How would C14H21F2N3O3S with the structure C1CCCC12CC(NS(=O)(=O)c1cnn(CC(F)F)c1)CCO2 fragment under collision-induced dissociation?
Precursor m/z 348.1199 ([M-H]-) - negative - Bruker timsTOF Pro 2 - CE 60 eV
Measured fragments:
strong (>30%): 91.030 [C5H3N2-] 111.037 [C5H4FN2-]
medium (5-30%): 84.026 89.015 [C5HN2-] 90.023 [C5H2N2-] 122.098 131.043 [C5H5F2N2-]
weak (<5%): 65.015 [C3HN2-] 83.050 [C5H7O-]
